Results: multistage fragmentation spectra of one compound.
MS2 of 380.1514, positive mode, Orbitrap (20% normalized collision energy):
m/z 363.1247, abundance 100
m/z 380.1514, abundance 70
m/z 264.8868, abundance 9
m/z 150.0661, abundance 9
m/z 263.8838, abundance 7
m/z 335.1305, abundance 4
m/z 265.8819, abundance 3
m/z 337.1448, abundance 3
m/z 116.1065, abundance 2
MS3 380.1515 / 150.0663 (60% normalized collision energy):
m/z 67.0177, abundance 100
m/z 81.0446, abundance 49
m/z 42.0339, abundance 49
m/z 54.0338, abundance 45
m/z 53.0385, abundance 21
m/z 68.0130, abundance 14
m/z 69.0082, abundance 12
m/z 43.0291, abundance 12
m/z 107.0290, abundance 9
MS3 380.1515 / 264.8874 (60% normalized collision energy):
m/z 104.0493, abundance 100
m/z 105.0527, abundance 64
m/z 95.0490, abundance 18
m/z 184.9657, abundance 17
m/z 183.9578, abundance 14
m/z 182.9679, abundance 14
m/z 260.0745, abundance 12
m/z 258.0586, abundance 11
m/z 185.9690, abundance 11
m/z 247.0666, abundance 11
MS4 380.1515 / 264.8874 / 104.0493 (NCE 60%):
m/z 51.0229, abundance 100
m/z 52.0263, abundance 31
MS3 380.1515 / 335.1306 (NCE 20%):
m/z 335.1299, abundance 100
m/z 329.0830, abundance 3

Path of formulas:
C20H19FN5O2+, minus C13H11FN2O gives C7H8N3O+
C20H19FN5O2+, minus CH3NO gives C19H16FN4O+
Ionization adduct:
[M+H]+
What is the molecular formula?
C20H18FN5O2
Which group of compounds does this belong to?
Organoheterocyclic compounds > Pyridines and derivatives > Phenylpyridines
Compound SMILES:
COc1cccc(-c2cc(F)ccc2C2Cc3nc(N)nc(C)c3C(=O)N2)n1
Identify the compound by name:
NVP-HSP990
